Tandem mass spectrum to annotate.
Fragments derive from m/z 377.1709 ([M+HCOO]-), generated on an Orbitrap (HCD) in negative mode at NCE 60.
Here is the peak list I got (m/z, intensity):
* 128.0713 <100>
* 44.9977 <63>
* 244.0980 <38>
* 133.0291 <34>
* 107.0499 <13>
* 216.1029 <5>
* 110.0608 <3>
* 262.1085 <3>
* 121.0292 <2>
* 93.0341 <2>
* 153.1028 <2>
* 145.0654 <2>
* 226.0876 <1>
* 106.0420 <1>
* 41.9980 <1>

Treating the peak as [M+HCOO]- leaves a neutral of 377.1709 - 44.9982 = 332.1727 Da.
At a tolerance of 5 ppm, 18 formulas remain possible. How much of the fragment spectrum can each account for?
C11H21FN8O3 +1.9 ppm, 100%
C18H24N2O4 -2.7 ppm, 100%
C11H24N8O2S -4.8 ppm, 100%
Parsimony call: C18H24N2O4 (-2.7 ppm, RDBE 8) beats C11H21FN8O3, which covers the fragments equally but needs more heteroatom kinds.
What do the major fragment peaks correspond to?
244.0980 C14H14NO3-, loss of C5H11NO3
216.1029 C13H14NO2-, loss of C6H11NO4
133.0291 C8H5O2-, loss of C11H20N2O4
128.0713 C6H10NO2-, loss of C13H15NO4
107.0499 C7H7O-, loss of C12H18N2O5
Substructure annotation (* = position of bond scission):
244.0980 *C(=O)C1CCN(C(=O)Cc2cccc(O)c2)CC1
216.1029 *C1CCN(C(=O)Cc2cccc(O)c2)CC1
133.0291 *C(=O)Cc1cccc(O)c1
128.0713 *C(*)C(=O)N1CCOCC1
Verdict: C1CN(C(=O)C2CCN(C(=O)Cc3cccc(O)c3)CC2)CCO1 (formula C18H24N2O4).
